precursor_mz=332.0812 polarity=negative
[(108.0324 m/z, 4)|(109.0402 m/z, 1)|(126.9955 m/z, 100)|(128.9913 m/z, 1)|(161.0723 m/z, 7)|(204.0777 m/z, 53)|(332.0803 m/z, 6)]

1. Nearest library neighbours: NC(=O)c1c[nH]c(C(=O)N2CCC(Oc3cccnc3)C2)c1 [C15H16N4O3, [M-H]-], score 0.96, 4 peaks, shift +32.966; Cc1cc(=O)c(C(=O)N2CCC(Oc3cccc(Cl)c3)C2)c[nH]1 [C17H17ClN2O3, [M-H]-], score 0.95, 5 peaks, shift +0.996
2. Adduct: [M-H]-
3. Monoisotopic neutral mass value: 333.0880
4. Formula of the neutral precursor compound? C16H16ClN3O3
5. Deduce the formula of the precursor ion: C16H15ClN3O3-
6. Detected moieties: amide, benzene ring, pyrrolidine, aryl chloride
7. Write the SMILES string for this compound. NC(=O)c1c[nH]c(C(=O)N2CCC(Oc3cccc(Cl)c3)C2)c1
8. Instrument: Bruker timsTOF Pro 2
9. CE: 20/40/60 eV combined
10. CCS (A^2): 185.7
